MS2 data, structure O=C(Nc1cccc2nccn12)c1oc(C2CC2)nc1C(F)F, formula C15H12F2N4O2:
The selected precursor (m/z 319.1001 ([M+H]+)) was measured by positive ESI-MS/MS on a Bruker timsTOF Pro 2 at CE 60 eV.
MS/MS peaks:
dominant [>30%]: m/z 160.051 [C8H6N3O+]
intermediate [5-30%]: m/z 106.053 [C6H6N2+], 118.053 [C7H6N2+], 119.025, 132.055 [C7H6N3+], 144.056, 156.057, 157.064
